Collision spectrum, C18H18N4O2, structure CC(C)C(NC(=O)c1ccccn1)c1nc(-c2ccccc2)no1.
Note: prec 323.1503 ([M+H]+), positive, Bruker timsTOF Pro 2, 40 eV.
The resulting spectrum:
(177.103 19) C10H13N2O+; (159.092 100) C10H11N2+; (135.118 8); (106.029 35) C6H4NO+; (105.045 12) C6H5N2+; (92.050 10); (78.034 59) C5H4N+
Collision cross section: 176.8
